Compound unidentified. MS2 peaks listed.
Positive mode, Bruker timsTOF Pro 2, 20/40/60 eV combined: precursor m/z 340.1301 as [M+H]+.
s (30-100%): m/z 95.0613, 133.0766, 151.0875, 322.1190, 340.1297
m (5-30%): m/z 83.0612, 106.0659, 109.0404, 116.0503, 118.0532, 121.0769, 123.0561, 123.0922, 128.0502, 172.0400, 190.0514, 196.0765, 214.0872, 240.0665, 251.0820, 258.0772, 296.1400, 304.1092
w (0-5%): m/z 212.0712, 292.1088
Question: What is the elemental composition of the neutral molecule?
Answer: C18H17N3O4
Question: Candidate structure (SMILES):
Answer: Cn1nccc1C1OCCC1NC(=O)c1coc(=O)c2ccccc12
